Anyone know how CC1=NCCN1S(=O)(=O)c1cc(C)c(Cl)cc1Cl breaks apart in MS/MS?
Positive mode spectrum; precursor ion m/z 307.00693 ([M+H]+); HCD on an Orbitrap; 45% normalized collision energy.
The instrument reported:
ProductMz	55.04156	83.06017	84.06800	122.99939	141.01010	142.01775	146.97620	158.97612	174.97111	186.98224	222.93817	265.98001	307.00674
Relative	23	92	44	7	4	4	7	100	77	83	54	3	17
